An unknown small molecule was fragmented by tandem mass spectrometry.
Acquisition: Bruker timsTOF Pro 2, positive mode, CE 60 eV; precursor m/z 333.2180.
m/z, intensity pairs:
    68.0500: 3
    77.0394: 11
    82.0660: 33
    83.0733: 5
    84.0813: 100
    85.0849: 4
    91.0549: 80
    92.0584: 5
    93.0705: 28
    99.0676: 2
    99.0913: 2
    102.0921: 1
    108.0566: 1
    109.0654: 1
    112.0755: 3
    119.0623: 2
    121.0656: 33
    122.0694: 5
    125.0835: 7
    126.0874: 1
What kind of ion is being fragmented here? [M+H]+. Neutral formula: C19H28N2O3. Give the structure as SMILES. Cc1ccc(OCC(=O)NC2CCN(C(=O)CC(C)C)CC2)cc1.
